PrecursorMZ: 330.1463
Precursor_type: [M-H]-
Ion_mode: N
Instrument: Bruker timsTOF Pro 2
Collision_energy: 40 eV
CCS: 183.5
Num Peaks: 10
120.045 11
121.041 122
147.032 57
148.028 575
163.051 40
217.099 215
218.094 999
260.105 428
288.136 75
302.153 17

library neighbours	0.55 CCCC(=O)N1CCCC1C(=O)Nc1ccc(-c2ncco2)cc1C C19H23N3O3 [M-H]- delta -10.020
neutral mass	331.1532
formula	C17H21N3O4
fragments	260.105 C13H14N3O3-, 218.094 C11H12N3O2-, 217.099 C12H13N2O2-, 148.028 C7H4N2O2-, 121.041 C6H5N2O-
smiles	CC(C)C(=O)N1CCCC1C(=O)Nc1ccc2c(c1)NC(=O)CO2
name	1-(2-methylpropanoyl)-N-(3-oxo-3,4-dihydro-2H-1,4-benzoxazin-6-yl)pyrrolidine-2-carboxamide
